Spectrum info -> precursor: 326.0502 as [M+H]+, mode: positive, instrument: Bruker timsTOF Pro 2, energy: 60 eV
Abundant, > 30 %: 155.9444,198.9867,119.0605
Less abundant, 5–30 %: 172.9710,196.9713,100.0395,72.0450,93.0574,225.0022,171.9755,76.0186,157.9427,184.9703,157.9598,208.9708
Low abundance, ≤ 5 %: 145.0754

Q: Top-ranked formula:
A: C13H16BrN3O2
Q: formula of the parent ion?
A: C13H17BrN3O2+
Q: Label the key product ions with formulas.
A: 198.9867 C7H8BrN2+; 196.9713 C7H6BrN2+; 172.9710 C5H6BrN2+; 155.9444 C5H3BrN+; 119.0605 C7H7N2+
Q: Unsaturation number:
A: 7
Q: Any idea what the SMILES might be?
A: O=C1OCCC1N1CCN(c2ccc(Br)cn2)CC1
